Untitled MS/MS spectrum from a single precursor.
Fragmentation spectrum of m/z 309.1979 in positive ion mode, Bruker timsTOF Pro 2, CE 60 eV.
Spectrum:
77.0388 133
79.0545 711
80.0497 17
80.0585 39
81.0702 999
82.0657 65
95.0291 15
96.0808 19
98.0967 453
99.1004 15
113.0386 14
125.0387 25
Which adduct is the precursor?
[M+H]+
Neutral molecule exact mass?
308.1900
Elemental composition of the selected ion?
C17H26FN2O2+
Key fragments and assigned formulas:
98.0967 C6H12N+; 82.0657 C5H8N+; 81.0702 C6H9+; 79.0545 C6H7+; 77.0388 C6H5+
What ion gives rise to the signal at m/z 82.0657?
C5H8N+
Which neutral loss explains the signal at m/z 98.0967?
C11H14FNO2
Structurally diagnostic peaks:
77.0388 = phenyl
MolecularFormula:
C17H25FN2O2
RDBE:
6
Which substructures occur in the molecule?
amide; secondary amine; benzene ring; aryl fluoride
Identity:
N-(4-{[2-(3-fluorophenoxy)propyl]amino}cyclohexyl)acetamide
SMILES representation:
N(CC(C)Oc1cccc(F)c1)C1CCC(NC(C)=O)CC1
